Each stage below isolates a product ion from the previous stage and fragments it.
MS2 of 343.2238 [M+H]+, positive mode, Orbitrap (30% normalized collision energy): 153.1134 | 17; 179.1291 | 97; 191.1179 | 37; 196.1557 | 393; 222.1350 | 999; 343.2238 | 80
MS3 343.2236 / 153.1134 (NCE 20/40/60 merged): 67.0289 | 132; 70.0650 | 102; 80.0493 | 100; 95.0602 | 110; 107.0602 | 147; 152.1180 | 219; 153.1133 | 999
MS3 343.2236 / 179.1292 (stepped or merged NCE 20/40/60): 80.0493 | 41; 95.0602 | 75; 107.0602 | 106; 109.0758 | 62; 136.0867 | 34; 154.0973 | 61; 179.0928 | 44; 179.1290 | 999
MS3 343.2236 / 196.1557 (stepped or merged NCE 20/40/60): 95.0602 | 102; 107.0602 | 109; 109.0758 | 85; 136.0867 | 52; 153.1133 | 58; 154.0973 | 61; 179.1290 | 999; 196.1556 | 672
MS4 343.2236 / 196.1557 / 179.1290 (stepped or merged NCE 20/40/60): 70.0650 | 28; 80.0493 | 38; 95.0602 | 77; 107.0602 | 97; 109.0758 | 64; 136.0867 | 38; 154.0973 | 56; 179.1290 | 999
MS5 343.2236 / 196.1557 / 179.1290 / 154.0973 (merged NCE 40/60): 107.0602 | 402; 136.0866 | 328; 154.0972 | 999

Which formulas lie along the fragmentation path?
C18H27N6O+, minus C11H14N2O gives C7H13N4+
C18H27N6O+, minus C9H12N2O gives C9H15N4+
C18H27N6O+, minus C9H9NO gives C9H18N5+, minus H3N gives C9H15N4+
FORMULA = C18H26N6O
SMILES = c1(C)cc(NC(=O)NCCNc2nc(C)cc(N(C)C)n2)ccc1C
